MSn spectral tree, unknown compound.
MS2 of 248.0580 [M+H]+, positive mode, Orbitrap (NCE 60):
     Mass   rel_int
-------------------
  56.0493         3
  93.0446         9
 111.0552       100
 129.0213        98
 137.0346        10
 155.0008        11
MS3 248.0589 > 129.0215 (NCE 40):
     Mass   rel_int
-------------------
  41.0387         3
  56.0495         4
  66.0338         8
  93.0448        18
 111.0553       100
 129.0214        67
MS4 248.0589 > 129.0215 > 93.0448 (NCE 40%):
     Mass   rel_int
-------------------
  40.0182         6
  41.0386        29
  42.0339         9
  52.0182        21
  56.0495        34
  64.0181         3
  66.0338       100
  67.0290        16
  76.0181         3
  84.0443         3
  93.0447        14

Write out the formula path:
C12H11ClN3O+ -(C7H5NO)-> C5H6ClN2+ -(ClH)-> C5H5N2+
formula: C12H10ClN3O
class: Organoheterocyclic compounds > Pyridines and derivatives > Halopyridines
smiles: O=C(Nc1ccccc1)Nc1ccnc(Cl)c1
name: Forchlorfenuron
